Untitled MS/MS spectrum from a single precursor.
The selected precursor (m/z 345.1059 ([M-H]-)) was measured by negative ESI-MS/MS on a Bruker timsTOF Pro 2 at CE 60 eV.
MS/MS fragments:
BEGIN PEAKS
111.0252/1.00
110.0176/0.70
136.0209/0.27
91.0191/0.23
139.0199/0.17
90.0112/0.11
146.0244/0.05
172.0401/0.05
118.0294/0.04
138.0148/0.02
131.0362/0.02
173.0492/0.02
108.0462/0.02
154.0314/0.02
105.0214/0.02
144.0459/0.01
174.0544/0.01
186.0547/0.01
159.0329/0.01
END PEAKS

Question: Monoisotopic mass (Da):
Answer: 346.1129
Question: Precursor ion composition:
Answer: C18H15F2N2O3-
Question: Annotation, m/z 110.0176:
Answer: C6H3FO-
Question: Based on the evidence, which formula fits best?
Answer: C18H16F2N2O3
Question: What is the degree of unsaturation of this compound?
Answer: 11
Question: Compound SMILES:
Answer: O=C(NC1CCCN(c2ccccc2F)C1=O)c1ccc(O)cc1F
